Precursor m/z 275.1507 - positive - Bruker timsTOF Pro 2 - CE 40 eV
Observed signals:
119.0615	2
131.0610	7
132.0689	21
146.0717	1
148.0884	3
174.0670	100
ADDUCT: [M+H]+
NEUTRAL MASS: 274.1430
PRECURSOR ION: C14H19N4O2+
FRAGMENTS: 174.0670 C9H8N3O+, 148.0884 C8H10N3+, 132.0689 C8H8N2+, 131.0610 C8H7N2+
FORMULA: C14H18N4O2
RDBE: 8
GROUPS: urea; pyridine; imidazole
SMILES: O=C(NCc1ccn2ccnc2c1)NC1CCCOC1
NAME: 3-({imidazo[1,2-a]pyridin-7-yl}methyl)-1-(oxan-3-yl)urea
